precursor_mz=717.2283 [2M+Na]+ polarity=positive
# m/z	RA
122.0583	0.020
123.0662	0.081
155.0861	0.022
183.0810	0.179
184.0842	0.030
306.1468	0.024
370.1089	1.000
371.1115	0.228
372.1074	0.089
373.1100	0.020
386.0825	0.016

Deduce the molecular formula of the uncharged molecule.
C18H21NO4S
Can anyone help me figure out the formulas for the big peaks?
370.1089 C18H21NNaO4S+
Determine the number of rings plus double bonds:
9
What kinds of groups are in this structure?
amide; sulfone; benzene ring
What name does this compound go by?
N,N-dimethyl-2-[(2-phenoxyphenyl)methanesulfonyl]propanamide
Write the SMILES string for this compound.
CC(C(=O)N(C)C)S(=O)(=O)Cc1ccccc1Oc1ccccc1
Which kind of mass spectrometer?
Bruker timsTOF Pro 2
Collision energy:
20/40/60 eV combined
Collision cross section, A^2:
267.8
